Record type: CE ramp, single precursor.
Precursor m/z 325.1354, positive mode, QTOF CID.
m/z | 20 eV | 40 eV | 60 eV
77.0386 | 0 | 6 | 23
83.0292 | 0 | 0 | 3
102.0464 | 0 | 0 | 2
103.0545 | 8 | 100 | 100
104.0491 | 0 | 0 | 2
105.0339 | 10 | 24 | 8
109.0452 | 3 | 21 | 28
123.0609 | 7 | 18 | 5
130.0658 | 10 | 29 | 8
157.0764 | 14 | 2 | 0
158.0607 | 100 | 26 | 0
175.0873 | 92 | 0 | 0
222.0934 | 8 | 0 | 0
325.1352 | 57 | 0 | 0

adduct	[M+H]+
formula	C19H17FN2O2
smiles	O=C(CCc1ccc(F)cc1)NCc1coc(-c2ccccc2)n1
